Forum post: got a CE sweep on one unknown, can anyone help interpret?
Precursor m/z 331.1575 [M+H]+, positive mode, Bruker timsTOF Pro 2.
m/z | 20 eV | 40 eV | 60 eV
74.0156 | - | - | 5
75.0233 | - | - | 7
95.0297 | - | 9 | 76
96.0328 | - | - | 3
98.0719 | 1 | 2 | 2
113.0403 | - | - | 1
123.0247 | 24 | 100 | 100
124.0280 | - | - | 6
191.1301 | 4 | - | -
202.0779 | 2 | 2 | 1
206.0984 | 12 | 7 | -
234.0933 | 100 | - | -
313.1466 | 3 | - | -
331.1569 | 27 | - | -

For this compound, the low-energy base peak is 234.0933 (C13H13FNO2+) and the high-energy base peak is 123.0247 (C7H4FO+).
fragments	234.0933 C13H13FNO2+, 206.0984 C12H13FNO+, 123.0247 C7H4FO+, 95.0297 C6H4F+
formula	C17H19FN4O2
smiles	Cn1ccc(NC(=O)C2CCCN(C(=O)c3ccc(F)cc3)C2)n1
